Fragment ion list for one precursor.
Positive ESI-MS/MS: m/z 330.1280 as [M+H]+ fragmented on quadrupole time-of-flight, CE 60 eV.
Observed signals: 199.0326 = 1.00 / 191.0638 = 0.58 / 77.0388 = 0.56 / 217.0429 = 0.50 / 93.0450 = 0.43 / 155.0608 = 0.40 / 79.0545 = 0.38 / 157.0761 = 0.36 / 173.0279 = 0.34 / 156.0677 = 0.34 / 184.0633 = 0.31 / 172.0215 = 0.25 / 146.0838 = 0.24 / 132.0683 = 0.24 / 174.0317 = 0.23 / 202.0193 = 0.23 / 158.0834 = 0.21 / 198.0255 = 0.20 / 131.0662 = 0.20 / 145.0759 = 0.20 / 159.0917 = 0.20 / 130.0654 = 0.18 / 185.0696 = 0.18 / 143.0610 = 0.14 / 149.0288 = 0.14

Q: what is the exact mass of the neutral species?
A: 329.1198
Q: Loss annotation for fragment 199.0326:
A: C6H13NO2
Q: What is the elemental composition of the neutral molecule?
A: C17H19N3O2S
Q: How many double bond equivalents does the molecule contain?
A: 10
Q: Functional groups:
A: alcohol, urea, pyridine, thiophene
Q: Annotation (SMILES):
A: Cc1cc(-c2ncccc2NC(=O)NC2C=CC(CO)C2)cs1
Q: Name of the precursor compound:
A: 3-[(1S,4R)-4-(hydroxymethyl)cyclopent-2-en-1-yl]-1-[2-(5-methylthiophen-3-yl)pyridin-3-yl]urea
